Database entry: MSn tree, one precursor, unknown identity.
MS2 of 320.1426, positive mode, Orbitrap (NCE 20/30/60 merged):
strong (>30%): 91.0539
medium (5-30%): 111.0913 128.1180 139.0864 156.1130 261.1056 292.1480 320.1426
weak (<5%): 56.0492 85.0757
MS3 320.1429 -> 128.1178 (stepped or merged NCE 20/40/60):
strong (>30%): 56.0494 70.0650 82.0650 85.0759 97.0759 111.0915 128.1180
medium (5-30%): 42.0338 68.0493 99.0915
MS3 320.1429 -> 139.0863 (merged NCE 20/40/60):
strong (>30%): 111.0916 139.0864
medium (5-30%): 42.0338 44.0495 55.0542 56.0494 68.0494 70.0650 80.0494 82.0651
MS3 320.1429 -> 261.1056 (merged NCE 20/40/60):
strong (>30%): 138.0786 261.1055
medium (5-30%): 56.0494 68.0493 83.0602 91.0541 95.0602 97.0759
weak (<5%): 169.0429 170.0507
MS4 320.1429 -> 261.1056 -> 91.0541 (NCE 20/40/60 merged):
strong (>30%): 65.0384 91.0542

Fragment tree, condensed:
C16H22N3O2S+ -(C10H8O2S)-> C6H14N3+
C16H22N3O2S+ -(C9H11NOS)-> C7H11N2O+
C16H22N3O2S+ -(C2H5NO)-> C14H17N2OS+ -(C7H10N2OS)-> C7H7+
1. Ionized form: [M+H]+
2. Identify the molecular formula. C16H21N3O2S
3. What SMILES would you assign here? O=C1CN(C2CN(C(=O)CSCc3ccccc3)C2)CCN1
